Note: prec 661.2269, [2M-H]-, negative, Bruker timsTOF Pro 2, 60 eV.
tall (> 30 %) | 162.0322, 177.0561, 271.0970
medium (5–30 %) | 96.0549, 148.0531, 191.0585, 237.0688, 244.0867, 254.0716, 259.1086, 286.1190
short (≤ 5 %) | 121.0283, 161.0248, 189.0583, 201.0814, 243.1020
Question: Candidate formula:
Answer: C16H17N3O5
Question: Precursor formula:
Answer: C32H33N6O10-
Question: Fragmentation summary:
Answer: 286.1190 C15H16N3O3-; 177.0561 C10H9O3-; 162.0322 C7H4N3O2-; 148.0531 C7H6N3O-; 96.0549 C4H6N3-
Question: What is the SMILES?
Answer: c1cc2c(cc1OC)CC(C(=O)Nc1cnn(CC(=O)O)c1)CO2
